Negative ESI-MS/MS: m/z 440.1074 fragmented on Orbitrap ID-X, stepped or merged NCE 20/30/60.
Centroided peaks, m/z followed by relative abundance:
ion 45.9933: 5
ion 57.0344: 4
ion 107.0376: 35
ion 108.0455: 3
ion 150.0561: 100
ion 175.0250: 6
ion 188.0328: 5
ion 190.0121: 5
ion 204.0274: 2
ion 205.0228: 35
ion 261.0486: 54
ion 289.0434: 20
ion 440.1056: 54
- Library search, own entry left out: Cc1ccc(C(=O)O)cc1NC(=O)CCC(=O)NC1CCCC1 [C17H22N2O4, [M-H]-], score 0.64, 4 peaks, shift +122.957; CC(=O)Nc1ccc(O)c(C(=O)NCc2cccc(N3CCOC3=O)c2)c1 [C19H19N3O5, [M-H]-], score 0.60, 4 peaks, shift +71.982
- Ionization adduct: [M-H]-
- Give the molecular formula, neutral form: C19H18F3N3O6
- What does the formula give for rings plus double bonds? 11
- So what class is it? Anilides
- What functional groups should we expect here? amide, alcohol, nitro, benzene ring, trifluoromethyl
- Best-matching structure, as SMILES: CC(=O)Nc1ccc(OCC(C)(O)C(=O)Nc2ccc([N+](=O)[O-])c(C(F)(F)F)c2)cc1
- What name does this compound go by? Andarine
